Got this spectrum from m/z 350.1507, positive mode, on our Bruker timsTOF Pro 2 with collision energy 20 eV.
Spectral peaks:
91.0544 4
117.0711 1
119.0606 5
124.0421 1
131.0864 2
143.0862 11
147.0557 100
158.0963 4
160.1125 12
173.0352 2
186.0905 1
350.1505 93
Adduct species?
[M+H]+
Identify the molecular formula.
C20H19N3O3
Proposed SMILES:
O=C(c1cc(-c2ccncc2)on1)N1CCC(CO)(c2ccccc2)C1
